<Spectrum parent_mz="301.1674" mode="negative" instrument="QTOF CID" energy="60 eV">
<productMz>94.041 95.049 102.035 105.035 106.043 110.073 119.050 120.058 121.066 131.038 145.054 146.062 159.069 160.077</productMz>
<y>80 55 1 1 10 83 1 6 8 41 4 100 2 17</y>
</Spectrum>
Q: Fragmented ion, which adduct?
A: [M-H]-
Q: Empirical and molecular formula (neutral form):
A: C16H22N4O2
Q: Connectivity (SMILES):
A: CCc1cc(C(=O)NCCn2cnnc2C(C)C)ccc1O
Q: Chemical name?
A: 3-ethyl-4-hydroxy-N-{2-[3-(propan-2-yl)-4H-1,2,4-triazol-4-yl]ethyl}benzamide
